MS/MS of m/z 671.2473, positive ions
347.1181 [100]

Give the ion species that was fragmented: [2M+Na]+
Neutral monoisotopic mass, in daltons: 324.1285
Which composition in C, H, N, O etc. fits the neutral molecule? C16H18F2N2O3
Elemental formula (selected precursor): C32H36F4N4NaO6+
MS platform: Bruker timsTOF Pro 2
Which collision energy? 20 eV
Collision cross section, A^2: 242.3
